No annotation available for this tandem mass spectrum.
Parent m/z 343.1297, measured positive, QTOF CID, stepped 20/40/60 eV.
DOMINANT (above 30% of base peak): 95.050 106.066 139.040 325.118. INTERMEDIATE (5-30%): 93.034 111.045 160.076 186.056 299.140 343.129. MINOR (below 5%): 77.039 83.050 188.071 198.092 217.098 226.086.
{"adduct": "[M+H]+", "neutral_mass": "342.1216", "precursor_ion": "C18H19N2O5+", "fragments": "325.118 C18H17N2O4+; 299.140 C17H19N2O3+; 139.040 C7H7O3+; 106.066 C7H8N+; 95.050 C6H7O+", "neutral_losses": "H2O (water) to 325.118, CO2 (carbon dioxide) to 299.140", "diagnostic_ions": "77.039 = phenyl", "formula": "C18H18N2O5", "rdbe": "11", "groups": "carboxylic acid; amide; lactam; benzene ring; furan", "name": "3-methyl-5-{[(5-oxo-1-phenylpyrrolidin-3-yl)formamido]methyl}furan-2-carboxylic acid", "smiles": "Cc1cc(CNC(=O)C2CC(=O)N(c3ccccc3)C2)oc1C(=O)O"}
